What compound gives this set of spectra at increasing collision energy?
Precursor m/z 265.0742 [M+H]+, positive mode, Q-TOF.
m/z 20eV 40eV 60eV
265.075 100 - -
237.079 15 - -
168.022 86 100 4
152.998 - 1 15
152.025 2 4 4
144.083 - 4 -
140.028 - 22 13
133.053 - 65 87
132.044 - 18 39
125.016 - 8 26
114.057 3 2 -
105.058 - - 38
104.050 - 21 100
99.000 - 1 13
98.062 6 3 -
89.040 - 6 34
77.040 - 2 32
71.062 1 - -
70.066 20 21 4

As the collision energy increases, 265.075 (C13H14ClN2O2+) gives way to 104.050 (C7H6N+) as the dominant ion.
1. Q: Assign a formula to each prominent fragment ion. 237.079 C12H14ClN2O+, 168.022 C8H7ClNO+, 140.028 C7H7ClN+, 132.044 C8H6NO+, 125.016 C7H6Cl+, 105.058 C7H7N+, 104.050 C7H6N+, 89.040 C7H5+
2. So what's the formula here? C13H13ClN2O2
3. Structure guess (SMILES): Cc1ccc(N2C(=O)C3CCCN3C2=O)cc1Cl
